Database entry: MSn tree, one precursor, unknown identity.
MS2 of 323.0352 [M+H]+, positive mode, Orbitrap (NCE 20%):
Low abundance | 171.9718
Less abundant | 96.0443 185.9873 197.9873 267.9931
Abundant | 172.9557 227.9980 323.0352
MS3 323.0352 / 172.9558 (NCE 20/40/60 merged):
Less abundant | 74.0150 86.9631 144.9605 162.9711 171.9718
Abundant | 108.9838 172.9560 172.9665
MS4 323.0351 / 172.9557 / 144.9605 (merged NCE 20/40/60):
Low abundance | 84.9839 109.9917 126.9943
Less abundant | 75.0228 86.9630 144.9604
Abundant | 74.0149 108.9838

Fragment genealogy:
C15H13Cl2N2O2+, minus C8H10N2O gives C7H3Cl2O+, minus CO gives C6H3Cl2+
FORMULA	C15H12Cl2N2O2
SMILES	C1(Oc2ccncc2)CN(C(=O)c2ccc(Cl)cc2Cl)C1
